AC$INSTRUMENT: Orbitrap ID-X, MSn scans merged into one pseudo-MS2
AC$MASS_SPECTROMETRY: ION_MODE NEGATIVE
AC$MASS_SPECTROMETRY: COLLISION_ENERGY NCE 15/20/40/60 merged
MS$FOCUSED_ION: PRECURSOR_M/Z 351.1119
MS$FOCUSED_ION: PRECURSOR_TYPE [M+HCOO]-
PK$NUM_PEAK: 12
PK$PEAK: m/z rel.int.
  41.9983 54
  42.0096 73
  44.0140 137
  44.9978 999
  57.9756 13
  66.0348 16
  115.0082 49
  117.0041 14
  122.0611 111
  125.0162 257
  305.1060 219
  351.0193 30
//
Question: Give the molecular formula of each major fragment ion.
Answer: 305.1060 C16H18ClN2O2-, 125.0162 C7H6Cl-, 122.0611 C7H8NO-, 44.0140 CH2NO-, 41.9983 CNO-
Question: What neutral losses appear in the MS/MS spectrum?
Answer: CH2O2 (formic acid from the adduct) to 305.1060
Question: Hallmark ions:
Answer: 41.9983 = cyanate
Question: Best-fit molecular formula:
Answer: C16H19ClN2O2
Question: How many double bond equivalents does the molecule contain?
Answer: 8
Question: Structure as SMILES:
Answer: Cn1cccc1C(O)CCNC(=O)Cc1ccccc1Cl
